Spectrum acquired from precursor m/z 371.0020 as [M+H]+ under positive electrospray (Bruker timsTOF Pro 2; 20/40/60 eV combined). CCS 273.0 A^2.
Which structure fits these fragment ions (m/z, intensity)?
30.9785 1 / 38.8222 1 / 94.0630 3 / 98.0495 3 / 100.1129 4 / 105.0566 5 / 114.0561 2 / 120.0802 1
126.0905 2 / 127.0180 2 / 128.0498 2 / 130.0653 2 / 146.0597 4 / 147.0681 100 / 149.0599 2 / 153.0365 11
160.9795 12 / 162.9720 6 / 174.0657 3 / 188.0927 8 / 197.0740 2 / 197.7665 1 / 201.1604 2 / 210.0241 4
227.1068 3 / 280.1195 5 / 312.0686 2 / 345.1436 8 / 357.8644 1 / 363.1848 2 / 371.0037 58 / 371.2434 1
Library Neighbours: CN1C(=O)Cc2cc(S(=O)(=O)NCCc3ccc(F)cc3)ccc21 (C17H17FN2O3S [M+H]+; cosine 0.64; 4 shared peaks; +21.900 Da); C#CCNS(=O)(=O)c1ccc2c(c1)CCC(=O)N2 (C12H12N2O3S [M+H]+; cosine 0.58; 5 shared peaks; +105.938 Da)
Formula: C15H12Cl2N2O3S
Fragments: 210.0241 C9H8NO3S+, 153.0365 C8H9OS+, 146.0597 C9H8NO+
Smiles: O=C1CCc2cc(S(=O)(=O)Nc3ccc(Cl)c(Cl)c3)ccc2N1
